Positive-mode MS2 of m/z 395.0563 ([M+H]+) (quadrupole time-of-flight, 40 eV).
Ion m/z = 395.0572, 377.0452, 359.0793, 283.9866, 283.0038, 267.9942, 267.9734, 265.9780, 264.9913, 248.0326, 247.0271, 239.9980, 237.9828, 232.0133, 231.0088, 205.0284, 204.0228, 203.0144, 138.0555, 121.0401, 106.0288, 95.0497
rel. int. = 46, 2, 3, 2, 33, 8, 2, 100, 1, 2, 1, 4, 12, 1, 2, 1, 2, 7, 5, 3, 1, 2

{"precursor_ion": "C18H17Cl2N2O4+", "fragments": "283.0038 C12H9Cl2N2O2+, 265.9780 C12H6Cl2NO2+, 239.9980 C11H8Cl2NO+, 237.9828 C11H6Cl2NO+, 138.0555 C7H8NO2+", "formula": "C18H16Cl2N2O4", "rdbe": "11", "smiles": "c1(Cl)cccc(Oc2ccc(C(=O)NC3CCC(C(=O)O)C3)cn2)c1Cl"}
